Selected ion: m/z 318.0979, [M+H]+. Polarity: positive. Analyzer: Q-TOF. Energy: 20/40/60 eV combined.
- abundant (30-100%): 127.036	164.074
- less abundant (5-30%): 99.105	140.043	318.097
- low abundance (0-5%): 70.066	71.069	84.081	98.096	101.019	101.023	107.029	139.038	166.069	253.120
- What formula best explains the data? C14H17F2NO3S
- Inferred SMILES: CC1(C)CN(C(=O)Cc2cc(F)ccc2F)CCS1(=O)=O
